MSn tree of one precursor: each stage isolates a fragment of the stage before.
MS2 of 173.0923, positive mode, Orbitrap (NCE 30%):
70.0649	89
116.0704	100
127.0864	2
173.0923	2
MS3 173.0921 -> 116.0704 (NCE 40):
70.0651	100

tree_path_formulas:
C7H13N2O3+ -(C2H3NO)-> C5H10NO2+
1. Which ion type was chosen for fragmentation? [M+H]+
2. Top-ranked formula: C7H12N2O3
3. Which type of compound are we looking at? Organic acids and derivatives > Carboxylic acids and derivatives > Amino acids, peptides, and analogues
4. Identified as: Glycyl-L-proline
5. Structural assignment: O=C(CN)N1CCCC1C(=O)O
